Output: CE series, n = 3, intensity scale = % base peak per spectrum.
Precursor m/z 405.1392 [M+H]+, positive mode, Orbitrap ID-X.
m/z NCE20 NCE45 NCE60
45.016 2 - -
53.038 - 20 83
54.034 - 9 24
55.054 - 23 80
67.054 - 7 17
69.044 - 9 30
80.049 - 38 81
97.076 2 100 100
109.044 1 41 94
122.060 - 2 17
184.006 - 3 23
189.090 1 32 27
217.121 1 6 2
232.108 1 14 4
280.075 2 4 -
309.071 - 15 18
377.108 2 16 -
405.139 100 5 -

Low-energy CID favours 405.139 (C19H22FN4O3S+), whereas high-energy CID favours 97.076 (C5H9N2+).
Q: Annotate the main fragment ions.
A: 377.108 C17H18FN4O3S+, 189.090 C10H11N3O+, 109.044 C7H6F+, 97.076 C5H9N2+, 69.044 C3H5N2+, 55.054 C4H7+, 53.038 C4H5+
Q: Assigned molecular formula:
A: C19H21FN4O3S
Q: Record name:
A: 5-(5-CYCLOBUTYL-1,3,4-OXADIAZOL-2-YL)-N-[(2-FLUOROPHENYL)METHYL]-2,4-DIMETHYL-1H-PYRROLE-3-SULFONAMIDE
Q: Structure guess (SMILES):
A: c1(S(=O)(=O)NCc2ccccc2F)c(C)[nH]c(-c2nnc(C3CCC3)o2)c1C
